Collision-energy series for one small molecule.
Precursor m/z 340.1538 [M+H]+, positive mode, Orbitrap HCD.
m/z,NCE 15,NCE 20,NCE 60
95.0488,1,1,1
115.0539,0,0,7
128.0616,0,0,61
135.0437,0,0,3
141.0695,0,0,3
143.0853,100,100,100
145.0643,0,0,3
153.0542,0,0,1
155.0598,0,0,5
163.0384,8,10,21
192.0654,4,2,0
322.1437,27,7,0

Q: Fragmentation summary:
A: 322.1437 C20H20NO3+, 163.0384 C9H7O3+, 143.0853 C11H11+, 128.0616 C10H8+
Q: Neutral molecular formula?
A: C20H21NO4
Q: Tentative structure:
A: COC(=O)c1ccc(C(=O)NCC2(O)CCc3ccccc3C2)cc1
